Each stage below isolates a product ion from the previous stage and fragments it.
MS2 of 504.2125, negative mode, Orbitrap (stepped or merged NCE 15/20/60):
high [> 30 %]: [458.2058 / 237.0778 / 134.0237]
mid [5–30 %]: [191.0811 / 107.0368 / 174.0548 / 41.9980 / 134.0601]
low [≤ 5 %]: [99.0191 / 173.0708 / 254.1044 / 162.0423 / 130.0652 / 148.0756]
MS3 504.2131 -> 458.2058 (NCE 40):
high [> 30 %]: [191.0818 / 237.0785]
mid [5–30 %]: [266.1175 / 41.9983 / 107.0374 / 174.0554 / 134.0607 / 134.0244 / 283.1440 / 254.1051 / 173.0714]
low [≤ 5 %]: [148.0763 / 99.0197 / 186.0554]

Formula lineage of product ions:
C28H30N3O6- -(CH2O2)-> C27H28N3O4-
Selected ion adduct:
[M+HCOO]-
What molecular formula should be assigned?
C27H29N3O4
Which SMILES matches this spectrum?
CCOc1ccc(NC(=O)C(Cc2ccccc2)NC(=O)CNC(=O)c2ccc(C)cc2)cc1
